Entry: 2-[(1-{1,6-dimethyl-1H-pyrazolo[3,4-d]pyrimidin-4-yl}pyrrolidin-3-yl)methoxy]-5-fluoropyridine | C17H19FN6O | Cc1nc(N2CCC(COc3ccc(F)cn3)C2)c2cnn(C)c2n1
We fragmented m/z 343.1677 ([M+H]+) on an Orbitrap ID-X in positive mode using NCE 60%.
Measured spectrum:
m/e: 67.0540; 84.0806; 147.0664; 164.0931; 176.0931; 188.0931; 202.1088; 230.1403
norm. int.: 9; 5; 56; 4; 100; 6; 38; 33
